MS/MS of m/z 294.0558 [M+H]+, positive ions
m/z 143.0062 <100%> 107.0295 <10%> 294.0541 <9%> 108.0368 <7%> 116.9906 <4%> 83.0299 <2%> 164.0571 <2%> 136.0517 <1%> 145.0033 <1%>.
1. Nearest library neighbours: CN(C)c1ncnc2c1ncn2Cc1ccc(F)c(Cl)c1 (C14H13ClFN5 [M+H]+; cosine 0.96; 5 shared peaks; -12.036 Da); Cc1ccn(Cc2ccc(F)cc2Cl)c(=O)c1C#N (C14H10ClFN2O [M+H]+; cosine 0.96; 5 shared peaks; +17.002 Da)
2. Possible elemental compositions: C12H9ClFN5O (+1.9 ppm), C9H12F5NO2S (-8.1 ppm), C13H12FN3S2 (+9.7 ppm); 60 CHNOPSFCl formulas within 10 ppm
3. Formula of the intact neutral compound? C12H9ClFN5O
4. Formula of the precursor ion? C12H10ClFN5O+
5. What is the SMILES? Cn1ncc2c(=O)n(Cc3c(F)cccc3Cl)nnc21
6. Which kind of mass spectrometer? Bruker timsTOF Pro 2
7. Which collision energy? 20/40/60 eV combined
